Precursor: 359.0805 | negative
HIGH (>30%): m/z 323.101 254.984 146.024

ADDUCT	[M+Cl]-
NEUTRAL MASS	324.1110
CANDIDATE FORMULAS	C18H16N2O4 (+0.3 ppm), C10H18ClFN6O3 (-0.6 ppm), C13H17ClN6O2 (+2.9 ppm); 32 CHNOPSFCl formulas within 5 ppm
FORMULA	C18H16N2O4
PRECURSOR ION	C18H16ClN2O4-
SMILES	c1ccc2c(c1)C(=O)N(CCN1C(=O)c3ccccc3C1O)C2O
INSTRUMENT	Orbitrap ID-X
COLLISION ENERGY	NCE 20
